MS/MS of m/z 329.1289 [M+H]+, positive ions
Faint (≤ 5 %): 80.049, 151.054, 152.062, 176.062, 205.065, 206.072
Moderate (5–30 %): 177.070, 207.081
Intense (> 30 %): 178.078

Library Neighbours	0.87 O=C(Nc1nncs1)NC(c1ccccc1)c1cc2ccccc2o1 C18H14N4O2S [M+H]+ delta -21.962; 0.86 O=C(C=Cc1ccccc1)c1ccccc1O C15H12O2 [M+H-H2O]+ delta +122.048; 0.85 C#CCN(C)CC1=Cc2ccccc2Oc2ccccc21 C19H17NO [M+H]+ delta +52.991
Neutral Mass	328.1212
Candidate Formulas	C21H16N2O2 (+1.4 ppm), C10H24N4O4S2 (-6.9 ppm), C16H22FO4P (-7.2 ppm), C19H15F3N2 (+8.8 ppm); 59 CHNOPSFCl formulas within 10 ppm
Formula	C21H16N2O2
Fragments	207.081 C15H11O+; 205.065 C15H9O+; 178.078 C14H10+; 177.070 C14H9+
Rdbe	15
Groups	amide, benzene ring, pyridine, furan
Smiles	O=C(NC(c1ccccc1)c1cc2ccccc2o1)c1ccncc1
Instrument	Bruker timsTOF Pro 2
Collision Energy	60 eV
Ccs	192.6
